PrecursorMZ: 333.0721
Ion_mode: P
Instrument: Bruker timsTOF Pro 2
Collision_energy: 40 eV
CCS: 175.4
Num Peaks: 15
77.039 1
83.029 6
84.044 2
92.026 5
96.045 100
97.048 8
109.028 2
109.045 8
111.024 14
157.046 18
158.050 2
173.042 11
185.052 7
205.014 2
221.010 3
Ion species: [M+H]+
Candidate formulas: C13H12ClF3N4O (-1.1 ppm), C13H14F2N2O4S (+1.8 ppm), C16H11ClF2N4 (+2.4 ppm), C10H18F2N2O4S2 (-8.4 ppm); 98 CHNOPSFCl formulas within 10 ppm
What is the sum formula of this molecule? C13H14F2N2O4S
Output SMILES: Cc1cnc(CNS(=O)(=O)c2ccc(OCC(F)F)cc2)o1
Common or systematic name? 4-(2,2-difluoroethoxy)-N-[(5-methyl-1,3-oxazol-2-yl)methyl]benzene-1-sulfonamide
